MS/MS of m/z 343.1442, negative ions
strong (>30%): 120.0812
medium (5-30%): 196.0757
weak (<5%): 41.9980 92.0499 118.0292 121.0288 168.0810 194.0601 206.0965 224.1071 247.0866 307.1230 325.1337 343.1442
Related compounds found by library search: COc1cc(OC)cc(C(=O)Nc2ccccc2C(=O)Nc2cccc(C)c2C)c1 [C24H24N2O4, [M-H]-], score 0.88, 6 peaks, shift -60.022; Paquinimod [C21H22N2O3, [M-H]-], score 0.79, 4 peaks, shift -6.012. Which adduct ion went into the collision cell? [M-H]-. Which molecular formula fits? C22H20N2O2. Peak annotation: 196.0757 C13H10NO-; 120.0812 C8H10N-. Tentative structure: Cc1cccc(C)c1NC(=O)c1ccccc1NC(=O)c1ccccc1. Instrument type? Orbitrap ID-X. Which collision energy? NCE 45%.
